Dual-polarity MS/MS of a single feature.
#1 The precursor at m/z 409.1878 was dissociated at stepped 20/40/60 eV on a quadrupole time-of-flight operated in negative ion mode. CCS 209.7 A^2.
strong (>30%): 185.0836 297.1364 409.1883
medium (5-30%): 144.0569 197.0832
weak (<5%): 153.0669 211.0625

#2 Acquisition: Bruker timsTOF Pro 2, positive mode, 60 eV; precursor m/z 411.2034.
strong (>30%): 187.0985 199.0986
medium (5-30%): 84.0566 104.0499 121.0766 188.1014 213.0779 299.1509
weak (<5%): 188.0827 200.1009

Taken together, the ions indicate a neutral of 410.1951 from 409.1878 as [M-H]-, 410.1961 from 411.2034 as [M+H]+.
{"formula": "C22H26N4O4", "fragments": "from the [M+H]+ precursor, 299.1509 C16H19N4O2+; 213.0779 C11H9N4O+; 199.0986 C11H11N4+; 188.0827 C10H10N3O+; 187.0985 C10H11N4+", "smiles": "c1cccc(-c2nc(NC(=O)C3CCCOC3)cc(NC(=O)C3CCCOC3)n2)c1"}
